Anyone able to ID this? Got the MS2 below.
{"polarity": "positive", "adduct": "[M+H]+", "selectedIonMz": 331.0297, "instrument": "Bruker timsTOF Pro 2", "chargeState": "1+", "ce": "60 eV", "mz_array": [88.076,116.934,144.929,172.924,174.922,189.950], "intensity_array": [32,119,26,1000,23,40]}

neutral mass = 330.0215
precursor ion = C12H16BrN2O4+
formula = C12H15BrN2O4
rdbe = 6
groups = amide, morpholine, furan, aryl bromide
smiles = O=C(NCCC(=O)N1CCOCC1)c1ccc(Br)o1
